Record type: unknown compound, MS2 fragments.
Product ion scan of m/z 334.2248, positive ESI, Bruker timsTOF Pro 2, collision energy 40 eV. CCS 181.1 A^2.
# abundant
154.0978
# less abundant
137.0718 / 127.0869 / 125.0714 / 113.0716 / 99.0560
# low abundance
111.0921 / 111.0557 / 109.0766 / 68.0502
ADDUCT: [M+H]+
FORMULA: C17H27N5O2
SMILES: CCn1cc(C2OCCCC2CN2CC(N3CCNC3=O)C2)cn1
